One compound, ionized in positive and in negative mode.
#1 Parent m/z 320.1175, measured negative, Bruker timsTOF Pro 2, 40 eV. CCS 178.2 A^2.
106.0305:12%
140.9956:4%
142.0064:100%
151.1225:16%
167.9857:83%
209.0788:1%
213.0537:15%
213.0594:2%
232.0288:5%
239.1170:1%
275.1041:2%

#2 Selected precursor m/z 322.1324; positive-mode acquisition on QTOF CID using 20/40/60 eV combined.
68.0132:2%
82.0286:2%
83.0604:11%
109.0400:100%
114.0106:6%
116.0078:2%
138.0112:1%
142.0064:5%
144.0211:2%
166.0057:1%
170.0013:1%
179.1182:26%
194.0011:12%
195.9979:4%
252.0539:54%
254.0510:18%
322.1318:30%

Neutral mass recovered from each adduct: 321.1248 from 320.1175 as [M-H]-, 321.1251 from 322.1324 as [M+H]+.
Formula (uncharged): C16H20ClN3O2. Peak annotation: from the [M-H]- precursor, 213.0537 C11H7N3O2-, 167.9857 C7H3ClNO2-, 151.1225 C9H15N2-, 142.0064 C6H5ClNO-, 106.0305 C6H4NO-. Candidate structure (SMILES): CCC(CC)n1ncc(C(=O)Nc2c(O)cccc2Cl)c1C.
